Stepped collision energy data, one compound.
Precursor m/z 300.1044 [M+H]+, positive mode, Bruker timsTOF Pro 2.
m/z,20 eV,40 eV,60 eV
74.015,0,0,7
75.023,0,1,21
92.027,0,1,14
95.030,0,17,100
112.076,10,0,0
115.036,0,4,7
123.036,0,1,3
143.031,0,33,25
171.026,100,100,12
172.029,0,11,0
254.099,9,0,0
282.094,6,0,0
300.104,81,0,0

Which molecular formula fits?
C14H15F2NO4
Enter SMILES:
C(=O)(O)C1CCN(C(=O)c2cccc(OC(F)F)c2)CC1
